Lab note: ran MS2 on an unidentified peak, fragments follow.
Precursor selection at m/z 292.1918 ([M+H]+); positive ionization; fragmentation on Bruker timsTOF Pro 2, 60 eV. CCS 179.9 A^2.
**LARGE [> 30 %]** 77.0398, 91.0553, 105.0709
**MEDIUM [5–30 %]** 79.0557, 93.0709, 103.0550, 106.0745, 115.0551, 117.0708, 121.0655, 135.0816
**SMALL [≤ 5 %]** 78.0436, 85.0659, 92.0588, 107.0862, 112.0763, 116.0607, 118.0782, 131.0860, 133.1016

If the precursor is [M+H]+, then M = 292.1918 - 1.0073 = 291.1845 Da.
10 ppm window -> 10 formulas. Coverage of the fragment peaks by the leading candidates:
C14H26FNO4 -0.2 ppm, 16%
C17H25NO3 +3.7 ppm, 95%
C15H22FN5 -4.8 ppm, 87%
C12H23F2N5O -8.7 ppm, 22%
C10H22FN7O2 +9.0 ppm, 26%
Evidence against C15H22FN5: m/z 121.0655 is matched only by C8H9O+ from C17H25NO3.
Fragment-based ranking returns C17H25NO3; error = +3.7 ppm, RDBE = 6.
Assign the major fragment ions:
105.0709 C8H9+, loss of C9H17NO3
103.0550 C8H7+, loss of C9H19NO3
91.0553 C7H7+, loss of C10H19NO3; benzyl/tropylium
79.0557 C6H7+, loss of C11H19NO3
77.0398 C6H5+, loss of C11H21NO3; phenyl
Fragment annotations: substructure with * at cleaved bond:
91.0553 *c1ccc(*)c(C)c1
Our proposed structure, c1(C(C)C)ccc(OCC(=O)NCC2CCCO2)cc1C, matches the formula C17H25NO3.
